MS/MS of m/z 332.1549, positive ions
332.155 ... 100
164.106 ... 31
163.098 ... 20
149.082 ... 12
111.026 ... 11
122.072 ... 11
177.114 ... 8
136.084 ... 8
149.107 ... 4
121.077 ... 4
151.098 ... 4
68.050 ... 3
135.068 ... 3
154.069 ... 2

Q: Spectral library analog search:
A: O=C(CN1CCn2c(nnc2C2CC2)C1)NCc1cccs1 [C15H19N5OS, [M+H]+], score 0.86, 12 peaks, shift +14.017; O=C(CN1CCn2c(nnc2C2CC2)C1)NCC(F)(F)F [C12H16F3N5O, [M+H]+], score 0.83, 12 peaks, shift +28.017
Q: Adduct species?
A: [M+H]+
Q: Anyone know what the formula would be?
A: C16H21N5OS
Q: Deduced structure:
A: O=C(CN1CCn2c(nnc2C2CC2)C1)NCCc1ccsc1
Q: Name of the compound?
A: 2-{3-cyclopropyl-5H,6H,7H,8H-[1,2,4]triazolo[4,3-a]pyrazin-7-yl}-N-[2-(thiophen-3-yl)ethyl]acetamide
Q: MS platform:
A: Bruker timsTOF Pro 2
Q: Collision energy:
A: stepped 20/40/60 eV
Q: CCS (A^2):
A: 171.9
